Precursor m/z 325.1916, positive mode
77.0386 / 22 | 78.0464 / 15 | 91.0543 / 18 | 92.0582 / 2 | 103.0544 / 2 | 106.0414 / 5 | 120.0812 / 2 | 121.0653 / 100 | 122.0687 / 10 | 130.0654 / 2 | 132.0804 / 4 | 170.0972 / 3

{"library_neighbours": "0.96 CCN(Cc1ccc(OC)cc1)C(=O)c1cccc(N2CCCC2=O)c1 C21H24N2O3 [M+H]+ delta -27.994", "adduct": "[M+H]+", "neutral_mass": "324.1838", "formula": "C20H24N2O2", "precursor_ion": "C20H25N2O2+", "fragments": "121.0653 C8H9O+, 106.0414 C7H6O+, 91.0543 C7H7+, 78.0464 C6H6+, 77.0386 C6H5+", "diagnostic_ions": "121.0653 = methoxybenzyl, 91.0543 = benzyl/tropylium, 77.0386 = phenyl", "rdbe": "10", "groups": "lactam; methoxy; secondary amine; benzene ring", "name": "1-[3-(1-{[(4-methoxyphenyl)methyl]amino}ethyl)phenyl]pyrrolidin-2-one", "smiles": "COc1ccc(CNC(C)c2cccc(N3CCCC3=O)c2)cc1", "instrument": "Bruker timsTOF Pro 2", "collision_energy": "60 eV", "ccs": "184.4"}
